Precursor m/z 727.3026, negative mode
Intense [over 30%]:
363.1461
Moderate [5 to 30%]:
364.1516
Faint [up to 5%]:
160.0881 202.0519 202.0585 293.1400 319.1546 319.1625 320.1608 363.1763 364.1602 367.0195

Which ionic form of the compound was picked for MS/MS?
[2M-H]-
What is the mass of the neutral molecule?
364.1535
Formula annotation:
C20H20N4O3
Can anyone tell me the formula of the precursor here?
C40H39N8O6-
Fragmentation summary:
363.1461 C20H19N4O3-, 202.0519 C11H8NO3-, 160.0881 C9H10N3-
Molecular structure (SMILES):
Cc1cc(C(=O)Nc2ccc(C3CC3C(=O)O)cc2)c2c(C)nn(C)c2n1
Name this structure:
rac-(1R,2R)-2-(4-{1,3,6-trimethyl-1H-pyrazolo[3,4-b]pyridine-4-amido}phenyl)cyclopropane-1-carboxylic acid
Instrument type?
Bruker timsTOF Pro 2
CE:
20/40/60 eV combined
CCS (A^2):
210.7
